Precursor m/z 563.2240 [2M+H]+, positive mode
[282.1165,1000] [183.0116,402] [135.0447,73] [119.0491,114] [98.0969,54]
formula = C14H19NO3S
smiles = CC1CCCN(S(=O)(=O)c2ccc3c(c2)CCO3)C1
instrument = Bruker timsTOF Pro 2
collision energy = stepped 20/40/60 eV
ccs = 227.8
